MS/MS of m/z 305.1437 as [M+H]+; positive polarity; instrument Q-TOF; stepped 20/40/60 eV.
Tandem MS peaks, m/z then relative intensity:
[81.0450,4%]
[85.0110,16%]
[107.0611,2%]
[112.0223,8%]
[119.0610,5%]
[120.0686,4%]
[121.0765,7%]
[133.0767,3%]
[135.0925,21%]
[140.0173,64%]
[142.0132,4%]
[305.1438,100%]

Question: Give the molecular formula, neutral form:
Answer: C15H20N4OS
Question: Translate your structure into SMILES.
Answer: CCc1ncsc1C(=O)N(C)CC1CCc2nccn2C1
